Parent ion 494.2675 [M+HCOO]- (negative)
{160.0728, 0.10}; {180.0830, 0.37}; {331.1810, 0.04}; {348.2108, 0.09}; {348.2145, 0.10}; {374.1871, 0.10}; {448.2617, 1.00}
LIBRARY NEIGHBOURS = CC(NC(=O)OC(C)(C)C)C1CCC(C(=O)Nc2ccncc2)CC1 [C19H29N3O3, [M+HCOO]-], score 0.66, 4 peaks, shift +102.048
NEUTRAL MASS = 449.2690
CANDIDATE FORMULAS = C24H36FN3O4 (+0.7 ppm), C18H40N7O2PS (-2.0 ppm), C25H37F2N3S (+3.7 ppm), C22H35F4N3O2 (+6.1 ppm); 71 CHNOPSFCl formulas within 10 ppm
FORMULA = C24H36FN3O4
SMILES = Fc1cc(C(=O)NCC2CCC(CNC(=O)OC(C)(C)C)CC2)ccc1N1CCOCC1
INSTRUMENT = Bruker timsTOF Pro 2
COLLISION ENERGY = stepped 20/40/60 eV
CCS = 238.1
